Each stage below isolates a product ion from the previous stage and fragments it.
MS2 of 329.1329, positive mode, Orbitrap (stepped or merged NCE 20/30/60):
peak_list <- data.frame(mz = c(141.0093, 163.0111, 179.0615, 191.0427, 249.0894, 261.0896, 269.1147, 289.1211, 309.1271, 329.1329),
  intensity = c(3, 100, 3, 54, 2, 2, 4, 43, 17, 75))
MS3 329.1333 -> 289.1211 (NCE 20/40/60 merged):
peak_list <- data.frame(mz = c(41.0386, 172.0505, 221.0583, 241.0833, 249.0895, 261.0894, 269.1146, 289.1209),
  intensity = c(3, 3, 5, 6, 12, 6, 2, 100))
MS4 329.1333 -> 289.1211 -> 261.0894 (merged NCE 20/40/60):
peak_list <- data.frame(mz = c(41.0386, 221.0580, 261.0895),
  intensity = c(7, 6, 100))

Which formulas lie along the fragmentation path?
C13H16F3N6O+ -(F2H2)-> C13H14FN6O+ -(C2H4)-> C11H10FN6O+
Anyone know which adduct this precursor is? [M+H]+. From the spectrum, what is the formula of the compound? C13H15F3N6O. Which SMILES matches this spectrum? CCn1cc(C(=O)Nc2nnc(C)n2C2CC2)c(C(F)(F)F)n1. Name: N-(4-cyclopropyl-5-methyl-4H-1,2,4-triazol-3-yl)-1-ethyl-3-(trifluoromethyl)-1H-pyrazole-4-carboxamide.
